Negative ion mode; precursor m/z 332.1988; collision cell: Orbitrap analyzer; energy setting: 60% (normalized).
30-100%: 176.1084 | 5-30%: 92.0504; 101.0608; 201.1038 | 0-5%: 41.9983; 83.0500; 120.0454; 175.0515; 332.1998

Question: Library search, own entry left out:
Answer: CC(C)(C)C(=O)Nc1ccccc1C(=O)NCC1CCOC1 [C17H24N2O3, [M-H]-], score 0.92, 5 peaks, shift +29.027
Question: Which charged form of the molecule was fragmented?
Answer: [M-H]-
Question: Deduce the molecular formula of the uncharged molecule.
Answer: C18H27N3O3
Question: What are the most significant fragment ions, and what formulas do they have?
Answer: 201.1038 C12H13N2O-; 176.1084 C11H14NO-; 92.0504 C6H6N-
Question: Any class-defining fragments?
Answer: 41.9983 = cyanate
Question: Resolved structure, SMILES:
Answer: CC(C)(C)C(=O)Nc1ccccc1C(=O)NCCN1CCOCC1
